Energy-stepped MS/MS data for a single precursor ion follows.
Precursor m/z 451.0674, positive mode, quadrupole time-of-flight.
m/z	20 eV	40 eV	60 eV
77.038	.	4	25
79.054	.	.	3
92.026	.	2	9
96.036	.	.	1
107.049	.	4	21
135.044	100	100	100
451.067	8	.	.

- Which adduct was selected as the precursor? [M+H]+
- Exercise: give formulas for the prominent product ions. 135.044 C8H7O2+; 107.049 C7H7O+; 77.038 C6H5+
- Composition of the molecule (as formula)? C20H20BrFN2O4
- Top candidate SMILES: COc1ccc(C(=O)N2CCN(C(=O)COc3ccc(Br)cc3F)CC2)cc1
